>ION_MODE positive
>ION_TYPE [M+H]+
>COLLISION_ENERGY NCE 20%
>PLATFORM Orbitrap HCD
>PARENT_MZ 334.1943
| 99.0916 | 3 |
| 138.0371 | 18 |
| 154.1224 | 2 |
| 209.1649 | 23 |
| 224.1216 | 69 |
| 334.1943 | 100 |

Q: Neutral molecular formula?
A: C18H27N3OS
Q: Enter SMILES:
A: O=C(CC1CCCC1)N1CCN(Cc2nc(C3CC3)cs2)CC1
